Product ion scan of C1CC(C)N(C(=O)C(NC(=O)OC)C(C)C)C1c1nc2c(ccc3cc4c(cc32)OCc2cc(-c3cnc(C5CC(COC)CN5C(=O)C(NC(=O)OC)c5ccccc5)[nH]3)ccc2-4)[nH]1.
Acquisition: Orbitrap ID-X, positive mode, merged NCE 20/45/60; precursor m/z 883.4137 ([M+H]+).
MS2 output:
82.065; 56% [C5H8N+]
114.091; 100% [C6H12NO+]
164.071; 62% [C9H10NO2+]
